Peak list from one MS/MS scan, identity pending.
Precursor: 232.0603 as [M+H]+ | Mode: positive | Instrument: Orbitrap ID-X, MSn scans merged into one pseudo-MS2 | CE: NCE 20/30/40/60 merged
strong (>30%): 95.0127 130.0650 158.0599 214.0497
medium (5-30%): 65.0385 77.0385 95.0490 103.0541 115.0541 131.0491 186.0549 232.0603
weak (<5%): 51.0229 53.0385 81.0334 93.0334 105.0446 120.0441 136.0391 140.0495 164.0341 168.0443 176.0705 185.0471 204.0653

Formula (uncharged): C12H9NO4
Compound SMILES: O=C(O)c1cccc(NC(=O)c2ccco2)c1
Name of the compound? 3-(furan-2-amido)benzoic acid
